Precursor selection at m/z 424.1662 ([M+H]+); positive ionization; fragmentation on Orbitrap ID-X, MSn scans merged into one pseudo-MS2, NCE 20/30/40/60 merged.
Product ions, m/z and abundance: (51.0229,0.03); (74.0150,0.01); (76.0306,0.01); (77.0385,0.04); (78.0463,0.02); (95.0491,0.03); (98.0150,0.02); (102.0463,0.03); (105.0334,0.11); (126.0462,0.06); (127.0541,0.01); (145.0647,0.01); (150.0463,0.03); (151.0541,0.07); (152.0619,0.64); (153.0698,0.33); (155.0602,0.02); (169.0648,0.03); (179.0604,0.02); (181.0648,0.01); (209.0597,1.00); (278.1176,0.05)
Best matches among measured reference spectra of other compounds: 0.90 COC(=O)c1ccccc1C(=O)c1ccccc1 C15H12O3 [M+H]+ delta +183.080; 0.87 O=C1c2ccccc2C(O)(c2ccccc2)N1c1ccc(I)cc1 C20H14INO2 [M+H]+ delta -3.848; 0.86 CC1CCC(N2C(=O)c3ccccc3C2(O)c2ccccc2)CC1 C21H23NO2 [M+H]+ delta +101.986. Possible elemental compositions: C21H24F3N3OS (-0.7 ppm), C26H21N3O3 (+1.5 ppm), C18H25N5O5S (+3.0 ppm); 85 CHNOPSFCl formulas within 5 ppm. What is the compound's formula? C26H21N3O3. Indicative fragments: 105.0334 = benzoyl; 77.0385 = phenyl. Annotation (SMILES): O=C(c1ccccc1)c1ccccc1C(=O)N1CCC(Oc2cnc3ccccc3n2)C1.
